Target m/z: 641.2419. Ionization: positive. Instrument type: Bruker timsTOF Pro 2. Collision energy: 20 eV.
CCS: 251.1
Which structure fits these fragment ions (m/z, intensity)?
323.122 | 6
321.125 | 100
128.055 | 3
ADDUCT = [2M+H]+
FORMULA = C14H19F3N2OS
GROUPS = urea; thiophene; trifluoromethyl
SMILES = O=C(NCCc1cccs1)NC1CCC(C(F)(F)F)CC1
